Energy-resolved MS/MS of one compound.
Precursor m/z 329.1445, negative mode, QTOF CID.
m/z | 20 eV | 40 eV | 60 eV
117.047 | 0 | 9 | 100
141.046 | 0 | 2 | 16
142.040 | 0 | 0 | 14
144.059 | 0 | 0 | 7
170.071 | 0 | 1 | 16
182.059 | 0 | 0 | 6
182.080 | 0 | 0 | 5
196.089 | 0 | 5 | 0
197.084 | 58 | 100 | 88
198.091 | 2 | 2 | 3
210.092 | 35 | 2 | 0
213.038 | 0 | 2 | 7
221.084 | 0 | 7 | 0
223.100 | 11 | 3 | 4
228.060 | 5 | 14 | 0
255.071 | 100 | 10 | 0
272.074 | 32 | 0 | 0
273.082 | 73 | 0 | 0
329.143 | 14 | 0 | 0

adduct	[M-H]-
formula	C17H22N4OS
smiles	CC(C)(C)S(=O)CCNc1nc2cc(C)nn2c2ccccc12
